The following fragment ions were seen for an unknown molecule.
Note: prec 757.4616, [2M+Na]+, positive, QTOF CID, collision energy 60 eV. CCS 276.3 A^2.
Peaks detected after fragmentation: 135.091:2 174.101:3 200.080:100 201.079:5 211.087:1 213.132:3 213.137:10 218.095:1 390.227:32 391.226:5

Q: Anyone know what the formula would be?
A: C21H29N5O
Q: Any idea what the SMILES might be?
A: O=C(NCc1cn2c(n1)CCCC2)NCc1ccccc1N1CCCCC1
